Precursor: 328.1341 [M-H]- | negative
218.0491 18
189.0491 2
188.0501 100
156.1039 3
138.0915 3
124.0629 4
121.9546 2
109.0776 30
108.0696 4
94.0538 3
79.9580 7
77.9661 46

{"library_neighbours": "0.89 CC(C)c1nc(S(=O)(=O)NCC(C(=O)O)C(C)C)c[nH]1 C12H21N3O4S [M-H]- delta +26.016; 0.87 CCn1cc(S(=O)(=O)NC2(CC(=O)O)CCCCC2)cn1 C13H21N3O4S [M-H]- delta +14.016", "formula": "C14H23N3O4S", "precursor_ion": "C14H22N3O4S-", "fragments": "188.0501 C6H10N3O2S-; 109.0776 C6H9N2-; 77.9661 NO2S-", "smiles": "CC(C)c1nc(S(=O)(=O)NC2CCCCCC2C(=O)O)c[nH]1", "name": "rac-(1R,2S)-2-[2-(propan-2-yl)-1H-imidazole-4-sulfonamido]cycloheptane-1-carboxylic acid", "instrument": "Bruker timsTOF Pro 2", "collision_energy": "40 eV", "ccs": "173.1"}
